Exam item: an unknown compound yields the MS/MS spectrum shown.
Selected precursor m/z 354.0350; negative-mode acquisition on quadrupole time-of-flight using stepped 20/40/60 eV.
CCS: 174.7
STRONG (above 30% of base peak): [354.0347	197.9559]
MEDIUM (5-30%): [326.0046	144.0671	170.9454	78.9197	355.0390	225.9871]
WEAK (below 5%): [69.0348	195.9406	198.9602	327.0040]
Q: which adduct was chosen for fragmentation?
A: [M-H]-
Q: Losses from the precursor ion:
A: C2H4 (ethylene) to 326.0046
Q: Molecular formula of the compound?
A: C15H18BrNO4
Q: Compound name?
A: N-(8-bromo-3,4-dihydro-2H-1-benzopyran-4-yl)-4-hydroxyoxane-4-carboxamide
Q: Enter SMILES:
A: O=C(NC1CCOc2c(Br)cccc21)C1(O)CCOCC1
